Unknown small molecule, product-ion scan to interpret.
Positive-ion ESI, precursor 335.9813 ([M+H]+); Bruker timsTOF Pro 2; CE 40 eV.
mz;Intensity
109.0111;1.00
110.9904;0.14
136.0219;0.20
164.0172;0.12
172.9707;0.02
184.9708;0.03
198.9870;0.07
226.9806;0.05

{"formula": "C13H10BrN3OS", "groups": "aniline nitrogen, pyridine, thiophene, aryl bromide", "smiles": "Brc1cccnc1NCc1coc(-c2cccs2)n1"}
